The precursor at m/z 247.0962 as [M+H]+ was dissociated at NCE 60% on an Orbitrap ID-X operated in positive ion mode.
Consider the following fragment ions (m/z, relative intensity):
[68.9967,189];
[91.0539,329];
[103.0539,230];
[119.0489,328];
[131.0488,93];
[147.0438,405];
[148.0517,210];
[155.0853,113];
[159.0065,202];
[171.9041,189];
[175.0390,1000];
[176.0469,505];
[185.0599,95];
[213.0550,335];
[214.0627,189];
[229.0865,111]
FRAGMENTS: 176.0469 C10H8O3+; 175.0390 C10H7O3+; 147.0438 C9H7O2+
DIAGNOSTIC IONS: 91.0539 = benzyl/tropylium
FORMULA: C14H14O4
CLASS: Coumarins and derivatives / Furanocoumarins
GROUPS: alcohol; benzene ring
SMILES: CC(C)(O)C1Cc2cc3ccc(=O)oc3cc2O1
NAME: Nodakenetin
REPORTED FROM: Angelica gigas, Angelica decursiva, Angelica dahurica, Halosciastrum melanotilingia and others
